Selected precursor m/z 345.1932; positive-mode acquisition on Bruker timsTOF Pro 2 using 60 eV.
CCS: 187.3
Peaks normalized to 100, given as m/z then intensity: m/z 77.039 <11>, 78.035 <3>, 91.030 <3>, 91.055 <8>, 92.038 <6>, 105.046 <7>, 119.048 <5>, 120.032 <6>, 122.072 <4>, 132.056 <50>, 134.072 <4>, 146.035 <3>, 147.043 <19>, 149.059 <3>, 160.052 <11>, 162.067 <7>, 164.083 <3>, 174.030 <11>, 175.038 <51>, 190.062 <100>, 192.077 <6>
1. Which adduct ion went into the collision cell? [M+H]+
2. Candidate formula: C18H24N4O3
3. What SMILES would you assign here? CCOC1CC2(CCN(C(=O)c3cnc4c(cnn4C)c3OC)C2)C1
4. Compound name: 2-ethoxy-6-{4-methoxy-1-methyl-1H-pyrazolo[3,4-b]pyridine-5-carbonyl}-6-azaspiro[3.4]octane
